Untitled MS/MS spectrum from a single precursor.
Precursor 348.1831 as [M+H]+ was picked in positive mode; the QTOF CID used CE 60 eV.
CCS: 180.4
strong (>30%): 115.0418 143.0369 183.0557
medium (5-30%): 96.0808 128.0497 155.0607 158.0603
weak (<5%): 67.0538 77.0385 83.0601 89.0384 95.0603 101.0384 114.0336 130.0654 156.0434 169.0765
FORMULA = C20H21N5O
SMILES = C(C#N)n1c(C(=O)N2CCCC(n3cc(C)cn3)C2)cc2ccccc21
